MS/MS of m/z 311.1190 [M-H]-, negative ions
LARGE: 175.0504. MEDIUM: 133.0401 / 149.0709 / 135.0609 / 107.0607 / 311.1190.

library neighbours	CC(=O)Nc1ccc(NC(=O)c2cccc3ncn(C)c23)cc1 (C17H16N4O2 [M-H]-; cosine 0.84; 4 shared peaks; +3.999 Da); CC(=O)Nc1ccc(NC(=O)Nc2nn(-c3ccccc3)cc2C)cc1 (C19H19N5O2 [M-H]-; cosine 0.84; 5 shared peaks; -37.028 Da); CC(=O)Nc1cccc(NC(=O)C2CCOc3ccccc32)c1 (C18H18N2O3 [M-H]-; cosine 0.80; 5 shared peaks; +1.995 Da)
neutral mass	312.1274
candidate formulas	C21H16N2O (0.0 ppm), C18H17FN2O2 (-3.6 ppm), C11H22FN2O5P (+4.0 ppm), C16H16F4N2 (+4.2 ppm); 22 CHNOPSFCl formulas within 5 ppm
formula	C18H17FN2O2
precursor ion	C18H16FN2O2-
fragments	175.0504 C9H7N2O2-; 149.0709 C8H9N2O-; 133.0401 C7H5N2O-
groups	amide; benzene ring; aryl fluoride
smiles	CC(=O)Nc1cccc(NC(=O)C2(c3ccc(F)cc3)CC2)c1
instrument	Orbitrap ID-X
collision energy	NCE 45%
